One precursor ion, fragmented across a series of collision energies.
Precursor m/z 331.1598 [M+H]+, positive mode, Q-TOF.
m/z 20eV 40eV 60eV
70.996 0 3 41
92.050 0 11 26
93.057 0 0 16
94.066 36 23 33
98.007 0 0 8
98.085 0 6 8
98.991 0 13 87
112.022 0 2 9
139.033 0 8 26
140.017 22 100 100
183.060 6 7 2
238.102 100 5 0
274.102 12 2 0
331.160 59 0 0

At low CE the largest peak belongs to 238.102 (C11H16N3OS+); by high CE, 140.017 (C6H6NOS+) is largest.
Q: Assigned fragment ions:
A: 274.102 C14H16N3OS+, 238.102 C11H16N3OS+, 140.017 C6H6NOS+, 139.033 C6H7N2S+, 94.066 C6H8N+, 93.057 C6H7N+, 92.050 C6H6N+
Q: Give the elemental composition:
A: C17H22N4OS
Q: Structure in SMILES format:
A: C(c1cccnc1)N1CCN(C(=O)c2nc(C)sc2C)C(C)C1
